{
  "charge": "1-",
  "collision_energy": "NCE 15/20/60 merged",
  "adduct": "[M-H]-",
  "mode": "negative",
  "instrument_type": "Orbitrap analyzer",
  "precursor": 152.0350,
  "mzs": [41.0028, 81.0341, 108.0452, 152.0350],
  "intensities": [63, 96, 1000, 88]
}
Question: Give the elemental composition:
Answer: C7H7NO3
Question: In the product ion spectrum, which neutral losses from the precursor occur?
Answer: CO2 (carbon dioxide) to 108.0452
Question: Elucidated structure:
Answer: O=C(O)c1ocnc1C1CC1
